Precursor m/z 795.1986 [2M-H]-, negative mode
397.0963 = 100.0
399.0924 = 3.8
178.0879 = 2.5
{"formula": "C21H19ClN2O4", "smiles": "O=C(Cc1coc(-c2ccc(Cl)cc2)n1)N1CCOC(c2cccc(O)c2)C1", "instrument": "Bruker timsTOF Pro 2", "collision_energy": "20/40/60 eV combined", "ccs": "263.4"}
